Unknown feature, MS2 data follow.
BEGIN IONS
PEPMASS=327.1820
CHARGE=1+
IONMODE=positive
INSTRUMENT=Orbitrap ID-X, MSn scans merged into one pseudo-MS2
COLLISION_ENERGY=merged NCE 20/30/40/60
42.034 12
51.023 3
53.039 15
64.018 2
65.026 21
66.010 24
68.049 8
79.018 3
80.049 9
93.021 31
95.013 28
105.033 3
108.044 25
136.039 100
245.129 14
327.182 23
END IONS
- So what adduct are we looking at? [M+H]+
- Based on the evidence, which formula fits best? C18H22N4O2
- Candidate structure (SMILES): COc1ncccc1C(=O)N1C2CCC1CC(n1cc(C)cn1)C2
